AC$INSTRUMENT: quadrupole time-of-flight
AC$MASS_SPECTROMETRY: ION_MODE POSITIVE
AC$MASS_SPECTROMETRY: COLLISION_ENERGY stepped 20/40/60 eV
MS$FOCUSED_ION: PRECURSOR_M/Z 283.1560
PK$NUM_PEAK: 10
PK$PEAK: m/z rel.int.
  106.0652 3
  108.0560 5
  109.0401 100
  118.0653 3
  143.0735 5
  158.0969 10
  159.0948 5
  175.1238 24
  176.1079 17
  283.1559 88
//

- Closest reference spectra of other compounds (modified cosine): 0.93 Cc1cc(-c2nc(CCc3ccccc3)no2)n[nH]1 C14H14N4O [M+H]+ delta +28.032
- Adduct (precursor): [M+H]+
- So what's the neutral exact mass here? 282.1481
- Formula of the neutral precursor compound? C16H18N4O
- Ion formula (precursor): C16H19N4O+
- Name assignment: 3-(2-methyl-1-phenylpropan-2-yl)-5-(5-methyl-1H-pyrazol-3-yl)-1,2,4-oxadiazole
- Candidate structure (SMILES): Cc1cc(-c2nc(C(C)(C)Cc3ccccc3)no2)n[nH]1
